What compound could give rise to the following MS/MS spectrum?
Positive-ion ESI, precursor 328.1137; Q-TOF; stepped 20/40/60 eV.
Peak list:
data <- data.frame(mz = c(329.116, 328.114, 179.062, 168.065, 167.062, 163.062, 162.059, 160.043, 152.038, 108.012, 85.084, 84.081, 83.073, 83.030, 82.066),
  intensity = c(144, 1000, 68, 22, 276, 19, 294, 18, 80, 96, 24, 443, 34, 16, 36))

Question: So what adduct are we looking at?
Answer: [M+H]+
Question: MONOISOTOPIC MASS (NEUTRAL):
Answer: 327.1053
Question: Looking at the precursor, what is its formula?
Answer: C14H19FN3O3S+
Question: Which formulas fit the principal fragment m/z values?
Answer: 179.062 C9H8FN2O+, 167.062 C8H8FN2O+, 162.059 C6H12NO2S+, 108.012 C2H6NO2S+, 84.081 C5H10N+, 83.073 C5H9N+, 82.066 C5H8N+
Question: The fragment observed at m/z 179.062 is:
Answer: C9H8FN2O+
Question: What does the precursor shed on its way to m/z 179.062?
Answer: C5H11NO2S
Question: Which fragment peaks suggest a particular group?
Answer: 84.081 = tetrahydropyridinium (piperidine type)
Question: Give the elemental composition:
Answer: C14H18FN3O3S
Question: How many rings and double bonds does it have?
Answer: 7
Question: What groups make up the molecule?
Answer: sulfonamide, benzene ring, piperidine, aryl fluoride
Question: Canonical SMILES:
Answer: CN(c1nc2c(F)cccc2o1)C1CCN(S(C)(=O)=O)CC1
